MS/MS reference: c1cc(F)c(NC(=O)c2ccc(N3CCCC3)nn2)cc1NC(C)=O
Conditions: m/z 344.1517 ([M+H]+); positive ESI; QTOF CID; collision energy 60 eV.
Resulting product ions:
77.0386   44 "C6H5+"
78.0338   37
80.0494   8
81.0446   13 "C4H5N2+"
91.0545   32
92.0499   20 "C6H6N+"
94.0655   12
95.0608   8
104.0496   19 "C7H6N+"
110.0400   9 "C6H5FN+"
118.0657   10
120.0812   100
121.0756   8 "C7H9N2+"
131.0604   16 "C8H7N2+"
148.0760   32
CCS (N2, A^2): 176.5
